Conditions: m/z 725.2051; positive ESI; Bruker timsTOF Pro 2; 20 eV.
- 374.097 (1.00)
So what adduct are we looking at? [2M+Na]+. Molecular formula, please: C16H21N3O2S2. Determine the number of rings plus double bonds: 8.
